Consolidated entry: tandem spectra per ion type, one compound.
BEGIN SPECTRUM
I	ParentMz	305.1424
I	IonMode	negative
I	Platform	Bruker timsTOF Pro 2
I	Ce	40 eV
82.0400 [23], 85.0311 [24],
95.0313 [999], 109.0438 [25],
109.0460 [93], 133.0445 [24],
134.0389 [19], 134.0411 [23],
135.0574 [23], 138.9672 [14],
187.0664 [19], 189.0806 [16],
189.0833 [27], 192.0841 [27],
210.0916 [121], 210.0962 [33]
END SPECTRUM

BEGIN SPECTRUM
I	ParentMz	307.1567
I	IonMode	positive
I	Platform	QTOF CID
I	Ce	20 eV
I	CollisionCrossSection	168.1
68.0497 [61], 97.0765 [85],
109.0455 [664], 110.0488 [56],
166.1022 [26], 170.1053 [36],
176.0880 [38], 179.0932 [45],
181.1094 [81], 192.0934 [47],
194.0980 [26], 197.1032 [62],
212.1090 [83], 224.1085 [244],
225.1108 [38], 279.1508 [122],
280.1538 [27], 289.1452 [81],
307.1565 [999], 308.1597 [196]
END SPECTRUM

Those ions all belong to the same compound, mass 306.1497 from 305.1424 as [M-H]-, 306.1494 from 307.1567 as [M+H]+.
Suggest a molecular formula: C15H19FN4O2
Base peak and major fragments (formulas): from the [M-H]- precursor, 109.0460 C7H6F-; 95.0313 C6H4F-
Can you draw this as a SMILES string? Cn1cc(CN(CCCC(=O)O)Cc2ccc(F)cc2)nn1
